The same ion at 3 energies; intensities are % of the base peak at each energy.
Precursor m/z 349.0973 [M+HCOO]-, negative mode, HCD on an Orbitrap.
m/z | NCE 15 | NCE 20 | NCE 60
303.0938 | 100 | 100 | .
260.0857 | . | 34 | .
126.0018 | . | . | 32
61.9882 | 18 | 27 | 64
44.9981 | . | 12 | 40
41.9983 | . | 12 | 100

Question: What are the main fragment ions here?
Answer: 260.0857 C13H14N3OS-; 126.0018 C5H4NOS-; 41.9983 CNO-
Question: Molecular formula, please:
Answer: C14H16N4O2S
Question: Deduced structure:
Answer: NC(=O)c1ccc(C(=O)N2CCC(c3ncc[nH]3)CC2)s1
Question: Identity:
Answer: 5-[4-(1H-imidazol-2-yl)piperidine-1-carbonyl]thiophene-2-carboxamide
